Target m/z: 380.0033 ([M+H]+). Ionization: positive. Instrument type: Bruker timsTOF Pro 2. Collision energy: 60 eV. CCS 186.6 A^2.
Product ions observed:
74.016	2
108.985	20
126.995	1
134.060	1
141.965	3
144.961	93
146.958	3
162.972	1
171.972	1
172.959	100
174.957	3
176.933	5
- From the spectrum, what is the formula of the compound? C16H11Cl2N3O2S
- Write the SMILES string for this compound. COc1cccc(-c2nsc(NC(=O)c3cc(Cl)ccc3Cl)n2)c1
